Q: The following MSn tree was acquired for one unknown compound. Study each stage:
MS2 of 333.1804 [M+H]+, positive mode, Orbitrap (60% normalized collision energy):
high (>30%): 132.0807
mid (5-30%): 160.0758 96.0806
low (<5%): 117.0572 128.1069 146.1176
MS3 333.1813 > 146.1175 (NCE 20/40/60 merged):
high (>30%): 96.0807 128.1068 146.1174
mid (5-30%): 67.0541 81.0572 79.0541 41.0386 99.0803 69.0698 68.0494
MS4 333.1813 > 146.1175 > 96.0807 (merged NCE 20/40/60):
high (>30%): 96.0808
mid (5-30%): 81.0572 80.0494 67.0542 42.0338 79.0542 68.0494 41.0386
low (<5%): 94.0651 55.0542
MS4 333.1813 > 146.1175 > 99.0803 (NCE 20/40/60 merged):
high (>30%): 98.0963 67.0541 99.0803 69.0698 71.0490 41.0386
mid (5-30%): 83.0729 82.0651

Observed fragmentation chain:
C18H25N2O4+ -(C11H9NO2)-> C7H16NO2+ -(CH6O2)-> C6H10N+
C18H25N2O4+ -(C11H9NO2)-> C7H16NO2+ -(CH5NO)-> C6H11O+
FORMULA: C18H24N2O4
SMILES: COCC1(O)CCN(C(=O)CN2C(=O)CCc3ccccc32)CC1
NAME: 1-{2-[4-hydroxy-4-(methoxymethyl)piperidin-1-yl]-2-oxoethyl}-1,2,3,4-tetrahydroquinolin-2-one
